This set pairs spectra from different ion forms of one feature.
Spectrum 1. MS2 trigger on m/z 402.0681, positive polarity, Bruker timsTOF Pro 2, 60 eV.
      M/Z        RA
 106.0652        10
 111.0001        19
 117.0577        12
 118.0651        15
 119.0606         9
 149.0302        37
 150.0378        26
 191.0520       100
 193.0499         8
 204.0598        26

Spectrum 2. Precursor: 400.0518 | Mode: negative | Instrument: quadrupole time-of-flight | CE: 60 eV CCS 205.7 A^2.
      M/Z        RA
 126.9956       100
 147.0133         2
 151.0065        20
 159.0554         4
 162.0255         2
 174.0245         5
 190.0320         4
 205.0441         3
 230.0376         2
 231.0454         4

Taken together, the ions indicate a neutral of 401.0608 from 402.0681 as [M+H]+; 401.0591 from 400.0518 as [M-H]-.
FORMULA	C19H16ClN3O3S
FRAGMENTS	from the [M+H]+ precursor, 204.0598 C10H10N3S+; 118.0651 C8H8N+; 117.0577 C8H7N+; 111.0001 C6H4Cl+; 106.0652 C7H8N+
SMILES	c1cc(NC(C)=O)ccc1-c1csc(NC(=O)COc2ccc(Cl)cc2)n1
